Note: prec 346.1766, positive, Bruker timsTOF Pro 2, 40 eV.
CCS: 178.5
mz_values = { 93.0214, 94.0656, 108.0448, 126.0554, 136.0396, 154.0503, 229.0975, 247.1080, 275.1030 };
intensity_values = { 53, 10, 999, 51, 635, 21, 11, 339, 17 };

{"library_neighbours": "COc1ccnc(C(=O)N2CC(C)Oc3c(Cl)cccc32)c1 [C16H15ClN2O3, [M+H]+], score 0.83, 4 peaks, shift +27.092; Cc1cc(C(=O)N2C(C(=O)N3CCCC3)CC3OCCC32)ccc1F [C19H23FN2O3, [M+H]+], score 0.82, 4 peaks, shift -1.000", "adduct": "[M+H]+", "neutral_mass": "345.1689", "candidate_formulas": "C18H23N3O4 (+1.4 ppm), C16H28FN3S2 (-4.5 ppm), C9H28N7O3PS (-5.4 ppm), C13H29F2N3OS2 (-7.8 ppm); 48 CHNOPSFCl formulas within 10 ppm", "formula": "C18H23N3O4", "smiles": "COc1cccc(C(=O)N2C(C(=O)N3CCCC3)CC3OCCC32)n1"}
